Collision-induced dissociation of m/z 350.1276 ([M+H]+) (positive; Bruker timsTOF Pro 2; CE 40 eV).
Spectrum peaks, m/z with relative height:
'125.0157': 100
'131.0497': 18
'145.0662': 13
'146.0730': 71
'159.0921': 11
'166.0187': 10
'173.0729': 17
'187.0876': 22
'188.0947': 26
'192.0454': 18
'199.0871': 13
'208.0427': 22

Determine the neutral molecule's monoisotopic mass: 349.1193
Elemental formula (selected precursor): C17H21ClN3O3+
What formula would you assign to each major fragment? 199.0871 C12H11N2O+, 159.0921 C10H11N2+, 145.0662 C10H9O+, 131.0497 C9H7O+, 125.0157 C7H6Cl+
Annotate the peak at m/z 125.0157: C7H6Cl+
Anyone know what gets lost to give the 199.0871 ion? C5H10ClNO2
Which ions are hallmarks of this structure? 125.0157 = chlorobenzyl
Molecular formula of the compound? C17H20ClN3O3
How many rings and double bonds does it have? 9
Functional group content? methoxy; primary amine; benzene ring; aryl chloride
What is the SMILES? COc1ccc(Cl)cc1C1(c2noc(C3OCCC3CN)n2)CC1
